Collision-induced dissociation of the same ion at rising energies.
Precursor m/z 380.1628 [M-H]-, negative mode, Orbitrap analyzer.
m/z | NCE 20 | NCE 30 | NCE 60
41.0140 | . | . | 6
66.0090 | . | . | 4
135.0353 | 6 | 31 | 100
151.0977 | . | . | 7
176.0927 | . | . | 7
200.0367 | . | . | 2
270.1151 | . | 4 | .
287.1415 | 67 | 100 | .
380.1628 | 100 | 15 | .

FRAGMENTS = 287.1415 C14H16FN6-
FORMULA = C19H20FN7O
NAME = N-(4-fluorophenyl)-4-[(2E)-2-(furan-2-ylmethylidene)hydrazinyl]-6-(piperidin-1-yl)-1,3,5-triazin-2-amine
SMILES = Fc1ccc(Nc2nc(NN=Cc3ccco3)nc(N3CCCCC3)n2)cc1
